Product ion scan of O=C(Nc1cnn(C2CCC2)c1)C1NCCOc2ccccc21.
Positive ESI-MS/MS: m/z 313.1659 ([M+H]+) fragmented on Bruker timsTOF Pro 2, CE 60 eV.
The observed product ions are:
**+, 0-5%** 93.070 [C7H9+], 107.049 [C7H7O+], 119.049 [C8H7O+]
**++, 5-30%** 77.039 [C6H5+], 91.054 [C7H7+], 103.055 [C8H7+], 118.066 [C8H8N+], 120.045 [C7H6NO+], 120.081 [C8H10N+], 121.065 [C8H9O+], 131.050 [C9H7O+], 133.054 [C6H5N4+], 146.060 [C9H8NO+]
**+++, 30-100%** 148.076 [C9H10NO+]
